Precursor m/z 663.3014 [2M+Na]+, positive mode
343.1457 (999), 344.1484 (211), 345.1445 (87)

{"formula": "C17H24N2O2S", "instrument": "Bruker timsTOF Pro 2", "collision_energy": "stepped 20/40/60 eV", "ccs": "255.3"}
